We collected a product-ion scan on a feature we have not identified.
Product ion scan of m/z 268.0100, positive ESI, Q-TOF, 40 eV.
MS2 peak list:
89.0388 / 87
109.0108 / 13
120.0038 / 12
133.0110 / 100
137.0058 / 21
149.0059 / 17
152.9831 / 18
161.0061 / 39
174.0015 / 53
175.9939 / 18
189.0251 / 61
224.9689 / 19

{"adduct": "[M+H-CH3OH]+", "neutral_mass": "299.0286", "precursor_ion": "C11H10NO3S2+", "fragments": "224.9689 C9H5O3S2+; 175.9939 C9H4O2S+; 161.0061 C9H5OS+; 152.9831 C7H5S2+; 149.0059 C8H5OS+; 133.0110 C8H5S+", "formula": "C12H13NO4S2", "rdbe": "7", "groups": "ester; methoxy; sulfonamide; benzene ring; thiophene", "smiles": "COC(=O)c1sc2ccccc2c1S(=O)(=O)N(C)C", "name": "methyl 3-(dimethylsulfamoyl)-1-benzothiophene-2-carboxylate"}
